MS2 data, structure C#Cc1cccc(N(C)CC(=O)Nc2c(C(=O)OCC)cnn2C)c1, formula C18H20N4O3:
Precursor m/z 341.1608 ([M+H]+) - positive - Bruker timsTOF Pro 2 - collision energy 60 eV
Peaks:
75.024 34
77.040 63
91.055 71
101.039 169
102.047 99
103.055 66
115.055 168
116.049 30
117.058 67
124.050 22
127.055 34
128.050 267
129.058 278
130.065 236
131.072 58
142.065 30
143.073 133
144.081 999
